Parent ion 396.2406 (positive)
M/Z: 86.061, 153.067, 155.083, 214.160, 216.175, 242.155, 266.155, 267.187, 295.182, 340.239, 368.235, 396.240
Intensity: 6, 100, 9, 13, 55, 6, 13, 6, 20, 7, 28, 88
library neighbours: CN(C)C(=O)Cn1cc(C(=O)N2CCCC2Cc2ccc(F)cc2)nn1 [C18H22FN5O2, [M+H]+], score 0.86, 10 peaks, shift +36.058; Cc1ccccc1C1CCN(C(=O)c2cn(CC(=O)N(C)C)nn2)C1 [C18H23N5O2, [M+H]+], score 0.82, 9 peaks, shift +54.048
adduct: [M+H]+
neutral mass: 395.2321
candidate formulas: C20H34N3O3P (-1.2 ppm), C22H29N5O2 (+3.0 ppm), C27H29N3 (-7.1 ppm), C20H28F3N5 (+9.2 ppm); 38 CHNOPSFCl formulas within 10 ppm
formula: C22H29N5O2
precursor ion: C22H30N5O2+
smiles: CN(C)C(=O)Cn1cc(C(=O)N2CCCC3(CCCCc4ccccc43)C2)nn1
instrument: Bruker timsTOF Pro 2
collision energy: 20 eV
ccs: 195.8
